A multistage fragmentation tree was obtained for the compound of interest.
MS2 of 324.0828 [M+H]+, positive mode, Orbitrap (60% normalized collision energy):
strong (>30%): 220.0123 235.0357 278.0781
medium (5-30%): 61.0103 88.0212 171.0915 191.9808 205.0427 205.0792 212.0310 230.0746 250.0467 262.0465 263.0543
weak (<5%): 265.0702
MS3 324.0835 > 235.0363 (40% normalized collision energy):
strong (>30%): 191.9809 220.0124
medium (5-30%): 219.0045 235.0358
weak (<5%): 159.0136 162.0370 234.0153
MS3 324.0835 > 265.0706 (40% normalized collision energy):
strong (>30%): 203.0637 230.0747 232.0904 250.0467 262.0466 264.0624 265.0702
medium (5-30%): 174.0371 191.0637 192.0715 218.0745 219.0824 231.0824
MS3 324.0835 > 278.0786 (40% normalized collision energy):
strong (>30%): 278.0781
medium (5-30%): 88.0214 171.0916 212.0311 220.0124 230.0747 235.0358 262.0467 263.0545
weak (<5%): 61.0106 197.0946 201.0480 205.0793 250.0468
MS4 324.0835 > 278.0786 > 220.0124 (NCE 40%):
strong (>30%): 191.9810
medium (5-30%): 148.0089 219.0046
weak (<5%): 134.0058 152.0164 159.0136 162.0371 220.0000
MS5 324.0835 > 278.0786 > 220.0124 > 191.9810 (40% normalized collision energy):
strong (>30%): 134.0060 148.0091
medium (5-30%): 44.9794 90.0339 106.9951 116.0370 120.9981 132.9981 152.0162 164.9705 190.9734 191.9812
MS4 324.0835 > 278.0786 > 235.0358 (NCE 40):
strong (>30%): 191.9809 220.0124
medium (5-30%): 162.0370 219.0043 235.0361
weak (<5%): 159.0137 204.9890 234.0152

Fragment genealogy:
C14H18N3O2S2+ -(C3H7NO2)-> C11H11N2S2+
C14H18N3O2S2+ -(CH2O2)-> C13H16N3S2+ -(C3H8N)-> C10H8N2S2+ -(C2H4)-> C8H4N2S2+
C14H18N3O2S2+ -(CH2O2)-> C13H16N3S2+ -(C2H5N)-> C11H11N2S2+
formula: C14H17N3O2S2
smiles: CSc1nc(N(C)CC(=O)O)c2c3c(sc2n1)CCCC3
